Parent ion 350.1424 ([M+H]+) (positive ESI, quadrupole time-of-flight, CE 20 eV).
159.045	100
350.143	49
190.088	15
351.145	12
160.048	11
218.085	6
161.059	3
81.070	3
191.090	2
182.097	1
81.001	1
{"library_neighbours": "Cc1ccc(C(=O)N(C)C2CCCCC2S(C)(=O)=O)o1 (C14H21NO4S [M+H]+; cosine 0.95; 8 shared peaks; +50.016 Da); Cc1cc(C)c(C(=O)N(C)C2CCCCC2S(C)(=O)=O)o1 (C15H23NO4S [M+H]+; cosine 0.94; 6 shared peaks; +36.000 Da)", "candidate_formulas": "C16H17F2N5O2 (+0.3 ppm), C18H23NO4S (+1.0 ppm), C17H21FN3O2P (-1.2 ppm), C18H21ClFN3O (-1.7 ppm), C14H19N7O2S (+8.7 ppm); 62 CHNOPSFCl formulas within 10 ppm", "formula": "C18H23NO4S", "fragments": "218.085 C9H16NO3S+; 190.088 C11H12NO2+; 161.059 C10H9O2+; 159.045 C10H7O2+", "groups": "amide; sulfone; benzene ring; furan", "smiles": "Cc1c(C(=O)N(C)C2CCCCC2S(C)(=O)=O)oc2ccccc12"}
